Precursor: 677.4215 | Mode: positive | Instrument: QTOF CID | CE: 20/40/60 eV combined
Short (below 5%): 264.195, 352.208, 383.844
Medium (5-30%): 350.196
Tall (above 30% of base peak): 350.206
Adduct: [2M+Na]+
Formula: C16H29N3O4
Rdbe: 4
Smiles: C(C(=O)N1CCOC(CN(C)CC(N)=O)C1)C1(O)CCCCC1
Name: 2-[({4-[2-(1-hydroxycyclohexyl)acetyl]morpholin-2-yl}methyl)(methyl)amino]acetamide
